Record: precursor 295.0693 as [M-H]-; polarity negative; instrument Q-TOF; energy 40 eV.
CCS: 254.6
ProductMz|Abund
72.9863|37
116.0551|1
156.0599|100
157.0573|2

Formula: C12H16N4OS2
Precursor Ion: C12H15N4OS2-
Fragments: 156.0599 C6H10N3S-
Rdbe: 7
Smiles: CC(C)(C)c1nnc(NC(=O)NCc2cccs2)s1
